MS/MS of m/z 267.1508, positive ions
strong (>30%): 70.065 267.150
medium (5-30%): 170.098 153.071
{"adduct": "[M+H]+", "formula": "C14H19FN2O2", "fragments": "170.098 C9H13FNO+, 153.071 C9H10FO+, 70.065 C4H8N+", "diagnostic_ions": "70.065 = pyrrolinium (proline/pyrrolidine immonium)", "smiles": "COc1cc(CCNC(=O)C2CCCN2)ccc1F", "name": "N-[2-(4-fluoro-3-methoxyphenyl)ethyl]pyrrolidine-2-carboxamide", "instrument": "Bruker timsTOF Pro 2", "collision_energy": "20 eV", "ccs": "156.2"}
